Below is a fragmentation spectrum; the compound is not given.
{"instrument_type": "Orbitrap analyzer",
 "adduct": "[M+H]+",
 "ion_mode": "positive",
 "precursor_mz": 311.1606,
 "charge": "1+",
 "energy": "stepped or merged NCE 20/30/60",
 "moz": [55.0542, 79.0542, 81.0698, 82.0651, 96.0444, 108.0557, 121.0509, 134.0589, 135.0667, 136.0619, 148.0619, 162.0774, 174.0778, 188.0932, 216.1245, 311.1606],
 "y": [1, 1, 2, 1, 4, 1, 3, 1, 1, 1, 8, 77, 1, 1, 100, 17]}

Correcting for [M+H]+, the parent compound comes out at 311.1606 - 1.0073 = 310.1533 Da.
The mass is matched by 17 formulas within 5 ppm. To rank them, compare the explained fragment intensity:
C16H18N6O -2.9 ppm, 100%
C9H23N6O4P +4.8 ppm, 54%
C8H20ClFN10 -3.8 ppm, 53%
Of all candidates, C16H18N6O explains the product ions best (-2.9 ppm, RDBE 11).
Explaining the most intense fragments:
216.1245 C11H14N5+, loss of C5H5NO
162.0774 C7H8N5+, loss of C9H11NO
148.0619 C6H6N5+, loss of C10H13NO
121.0509 C5H5N4+, loss of C11H14N2O
96.0444 C5H6NO+, loss of C11H13N5
Substructures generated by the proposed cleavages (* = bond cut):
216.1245 *CC1CCCN(c2ccc3nncn3n2)C1
121.0509 *c1ccc2nncn2n1
96.0444 *Oc1ccncc1
Output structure c1cc(OCC2CCCN(c3ccc4nncn4n3)C2)ccn1, formula C16H18N6O.
